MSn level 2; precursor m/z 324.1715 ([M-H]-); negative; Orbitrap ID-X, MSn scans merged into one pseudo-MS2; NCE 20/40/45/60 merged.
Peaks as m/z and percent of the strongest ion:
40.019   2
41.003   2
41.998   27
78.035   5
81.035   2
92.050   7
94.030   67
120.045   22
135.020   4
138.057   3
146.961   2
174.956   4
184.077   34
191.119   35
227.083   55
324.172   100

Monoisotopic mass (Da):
325.1790
Which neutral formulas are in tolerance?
C19H23N3O2 (-0.8 ppm), C10H25FN7O2P (-1.1 ppm), C14H24ClN7 (+1.9 ppm), C12H23N9S (-2.9 ppm); 13 CHNOPSFCl formulas within 5 ppm
Empirical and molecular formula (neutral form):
C19H23N3O2
Product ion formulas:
227.083 C13H11N2O2-, 191.119 C11H15N2O-, 135.020 C6H3N2O2-, 120.045 C7H6NO-, 94.030 C5H4NO-, 92.050 C6H6N-, 78.035 C5H4N-, 41.998 CNO-
Identify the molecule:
N-BENZYL-6-OXO-1-[2-(PYRROLIDIN-1-YL)ETHYL]-1,6-DIHYDROPYRIDINE-3-CARBOXAMIDE
In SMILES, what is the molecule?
O=C(NCc1ccccc1)c1ccc(=O)n(CCN2CCCC2)c1
